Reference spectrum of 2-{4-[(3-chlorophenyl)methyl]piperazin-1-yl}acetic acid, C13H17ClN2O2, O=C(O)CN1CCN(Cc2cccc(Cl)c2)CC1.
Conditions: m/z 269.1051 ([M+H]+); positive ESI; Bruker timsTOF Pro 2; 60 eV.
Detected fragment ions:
83.060 (106) 84.068 (90) 89.039 (562) 99.000 (268) 99.092 (35) 125.016 (999).
